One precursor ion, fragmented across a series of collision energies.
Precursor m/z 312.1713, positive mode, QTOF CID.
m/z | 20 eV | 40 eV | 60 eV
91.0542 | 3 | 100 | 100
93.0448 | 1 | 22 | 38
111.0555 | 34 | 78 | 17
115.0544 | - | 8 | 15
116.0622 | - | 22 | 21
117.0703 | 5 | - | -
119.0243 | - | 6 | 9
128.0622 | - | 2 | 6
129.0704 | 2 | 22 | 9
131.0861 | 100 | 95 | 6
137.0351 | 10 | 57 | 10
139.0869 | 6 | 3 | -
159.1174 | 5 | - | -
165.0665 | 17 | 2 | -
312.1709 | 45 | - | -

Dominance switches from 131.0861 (C10H11+) to 91.0542 (C7H7+) across the collision energy range.
- Precursor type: [M+H]+
- Fragment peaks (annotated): 165.0665 C8H9N2O2+, 137.0351 C6H5N2O2+, 131.0861 C10H11+, 129.0704 C10H9+, 116.0622 C9H8+, 115.0544 C9H7+, 111.0555 C5H7N2O+, 93.0448 C5H5N2+
- Candidate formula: C18H21N3O2
- Canonical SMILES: CCOc1ncccc1NC(=O)NC(c1ccccc1)C1CC1
